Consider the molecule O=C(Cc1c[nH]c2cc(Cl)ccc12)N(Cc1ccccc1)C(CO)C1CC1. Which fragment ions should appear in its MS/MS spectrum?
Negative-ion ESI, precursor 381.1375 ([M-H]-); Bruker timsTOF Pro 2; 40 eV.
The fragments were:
|mz|I(rel)|label|
|---:|---:|---:|
|150.0111|150|C8H5ClN-|
|162.0120|999|C9H5ClN-|
|164.0285|437|C9H7ClN-|
|180.0214|75||
|190.0065|729|C10H5ClNO-|
|192.0200|215||
|208.0174|197||
|381.1367|93|C22H22ClN2O2-|
